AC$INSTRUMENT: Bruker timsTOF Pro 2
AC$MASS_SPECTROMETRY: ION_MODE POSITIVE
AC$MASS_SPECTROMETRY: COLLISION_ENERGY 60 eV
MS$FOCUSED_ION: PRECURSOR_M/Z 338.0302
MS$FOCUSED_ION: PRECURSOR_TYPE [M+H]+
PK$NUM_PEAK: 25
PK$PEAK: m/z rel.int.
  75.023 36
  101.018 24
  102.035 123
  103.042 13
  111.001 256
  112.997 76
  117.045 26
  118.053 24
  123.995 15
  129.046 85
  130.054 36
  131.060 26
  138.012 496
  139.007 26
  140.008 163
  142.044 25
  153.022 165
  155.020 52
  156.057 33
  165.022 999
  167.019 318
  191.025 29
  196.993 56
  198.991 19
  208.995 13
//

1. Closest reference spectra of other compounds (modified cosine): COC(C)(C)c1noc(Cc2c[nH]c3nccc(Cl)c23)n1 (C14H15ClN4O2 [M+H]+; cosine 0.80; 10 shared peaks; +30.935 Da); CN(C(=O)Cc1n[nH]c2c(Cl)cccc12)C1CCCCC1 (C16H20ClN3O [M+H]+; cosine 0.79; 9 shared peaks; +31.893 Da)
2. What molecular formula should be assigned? C13H12ClN5S2
3. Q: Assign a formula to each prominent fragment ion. 165.022 C8H6ClN2+; 138.012 C5H4N3S+; 111.001 C4H3N2S+
4. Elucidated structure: Clc1ccc2[nH]c(CSc3nnc(NC4CC4)s3)nc2c1
